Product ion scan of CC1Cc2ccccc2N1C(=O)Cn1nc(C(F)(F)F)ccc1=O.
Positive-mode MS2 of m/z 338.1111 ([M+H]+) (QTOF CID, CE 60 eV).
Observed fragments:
strong (>30%): 75.0046 101.0202 106.0656 [C7H8N+] 149.0324 [C5H4F3N2+] 177.0273 [C6H4F3N2O+]
medium (5-30%): 134.0967 [C9H12N+] 150.0271 157.0213 [C6H3F2N2O+]
Ion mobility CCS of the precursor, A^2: 171.2
